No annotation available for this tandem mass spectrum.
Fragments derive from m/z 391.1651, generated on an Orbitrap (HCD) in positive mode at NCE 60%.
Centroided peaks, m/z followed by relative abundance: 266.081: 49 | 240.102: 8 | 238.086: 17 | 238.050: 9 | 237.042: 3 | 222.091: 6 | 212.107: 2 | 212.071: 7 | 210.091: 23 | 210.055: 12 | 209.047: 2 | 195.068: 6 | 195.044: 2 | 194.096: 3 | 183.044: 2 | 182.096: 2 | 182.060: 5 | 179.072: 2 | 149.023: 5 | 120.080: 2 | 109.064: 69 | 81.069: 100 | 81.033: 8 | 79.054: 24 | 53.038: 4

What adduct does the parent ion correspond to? [M+H]+. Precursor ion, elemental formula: C23H23N2O4+. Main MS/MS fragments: 266.081 C16H12NO3+; 238.086 C15H12NO2+; 238.050 C14H8NO3+; 210.091 C14H12NO+; 210.055 C13H8NO2+; 109.064 C7H9O+; 81.069 C6H9+; 79.054 C6H7+. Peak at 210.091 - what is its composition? C14H12NO+. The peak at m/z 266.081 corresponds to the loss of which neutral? C7H11NO. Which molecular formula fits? C23H22N2O4. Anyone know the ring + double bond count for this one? 14. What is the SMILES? CCN1C(=O)c2ccccc2Oc2ccc(C(=O)NC(C)Cc3ccco3)cc21. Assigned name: 10-ETHYL-N-[1-(2-FURYL)-2-PROPANYL]-11-OXO-10,11-DIHYDRODIBENZO[B,F][1,4]OXAZEPINE-8-CARBOXAMIDE.
